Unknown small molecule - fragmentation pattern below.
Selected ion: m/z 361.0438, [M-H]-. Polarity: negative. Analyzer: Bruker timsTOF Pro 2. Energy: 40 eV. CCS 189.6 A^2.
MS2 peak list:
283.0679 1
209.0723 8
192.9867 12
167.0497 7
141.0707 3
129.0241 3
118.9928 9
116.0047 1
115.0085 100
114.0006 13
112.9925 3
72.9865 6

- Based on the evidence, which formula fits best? C15H14N4O3S2
- Deduced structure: CS(=O)(=O)Nc1nnc(NC(=O)Cc2ccc3ccccc3c2)s1
